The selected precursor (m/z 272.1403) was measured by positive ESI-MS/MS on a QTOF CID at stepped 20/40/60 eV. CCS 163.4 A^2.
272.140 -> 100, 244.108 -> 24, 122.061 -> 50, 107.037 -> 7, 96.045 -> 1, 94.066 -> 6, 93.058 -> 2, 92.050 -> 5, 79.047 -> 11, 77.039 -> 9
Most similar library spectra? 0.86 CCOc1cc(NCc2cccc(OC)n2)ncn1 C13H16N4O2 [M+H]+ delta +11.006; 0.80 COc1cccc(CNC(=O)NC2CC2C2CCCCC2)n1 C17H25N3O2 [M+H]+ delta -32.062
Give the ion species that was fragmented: [M+H]+
Suggest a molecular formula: C15H17N3O2
Which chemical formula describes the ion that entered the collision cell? C15H18N3O2+
Determine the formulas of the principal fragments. 244.108 C13H14N3O2+; 122.061 C7H8NO+; 107.037 C6H5NO+; 94.066 C6H8N+; 92.050 C6H6N+; 77.039 C6H5+
Report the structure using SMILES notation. COc1cccc(Cn2cnc(C3CCC3)cc2=O)n1
